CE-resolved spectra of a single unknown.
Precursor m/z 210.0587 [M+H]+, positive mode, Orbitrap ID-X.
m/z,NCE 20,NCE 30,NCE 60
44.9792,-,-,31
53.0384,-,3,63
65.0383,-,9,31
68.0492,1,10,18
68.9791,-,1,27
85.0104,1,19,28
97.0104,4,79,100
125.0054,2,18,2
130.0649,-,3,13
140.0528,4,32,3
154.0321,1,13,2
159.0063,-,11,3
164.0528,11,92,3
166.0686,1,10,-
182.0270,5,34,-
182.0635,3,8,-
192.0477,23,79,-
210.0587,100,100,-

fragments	192.0477 C10H10NOS+, 182.0270 C8H8NO2S+, 166.0686 C9H12NS+, 164.0528 C9H10NS+, 154.0321 C7H8NOS+, 140.0528 C7H10NS+
formula	C10H11NO2S
smiles	O=C(O)c1sc(C2CC2)nc1C1CC1
